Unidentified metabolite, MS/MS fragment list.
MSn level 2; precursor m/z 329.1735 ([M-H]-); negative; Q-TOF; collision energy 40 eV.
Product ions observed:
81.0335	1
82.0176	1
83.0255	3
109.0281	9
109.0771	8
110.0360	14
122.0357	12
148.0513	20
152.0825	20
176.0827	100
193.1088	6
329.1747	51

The [M-H]- assignment implies a neutral mass of 329.1735 + 1.0073 = 330.1808 Da.
Formula: C16H22N6O2, +1.1 ppm, RDBE 9 (one of 36 candidates at 10 ppm).
Fragment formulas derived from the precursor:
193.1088 C9H13N4O-, loss of C7H8N2O
176.0827 C9H10N3O-, loss of C7H11N3O
152.0825 C7H10N3O-, loss of C9H11N3O
148.0513 C7H6N3O-, loss of C9H15N3O
122.0357 C5H4N3O-, loss of C11H17N3O
110.0360 C4H4N3O-, loss of C12H17N3O
109.0771 C6H9N2-, loss of C10H12N4O2
Fragment-to-structure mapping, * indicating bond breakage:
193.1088 *NC1CCCN(c2ncc[nH]c2=O)C1
176.0827 *C1CCCN(c2ncc[nH]c2=O)C1
152.0825 *NC(=O)c1cnn(CCC)c1
109.0771 *c1cnn(CCC)c1
The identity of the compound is CCCn1cc(C(=O)NC2CCCN(c3ncc[nH]c3=O)C2)cn1, formula C16H22N6O2.
